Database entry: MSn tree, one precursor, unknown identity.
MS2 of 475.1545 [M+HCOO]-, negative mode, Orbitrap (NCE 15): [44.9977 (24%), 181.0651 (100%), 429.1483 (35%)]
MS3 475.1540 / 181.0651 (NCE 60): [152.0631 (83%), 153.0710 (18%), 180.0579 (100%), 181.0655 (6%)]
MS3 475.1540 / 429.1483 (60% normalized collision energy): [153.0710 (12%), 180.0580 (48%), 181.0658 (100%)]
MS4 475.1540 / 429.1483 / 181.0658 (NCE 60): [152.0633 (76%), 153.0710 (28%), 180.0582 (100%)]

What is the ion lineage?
C23H27N2O7S-, minus CH2O2 gives C22H25N2O5S-, minus C9H16N2O4S gives C13H9O-
Predicted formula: C22H26N2O5S
Structure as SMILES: COC1(CNC(=O)C2c3ccccc3Oc3ccccc32)CCN(S(C)(=O)=O)CC1
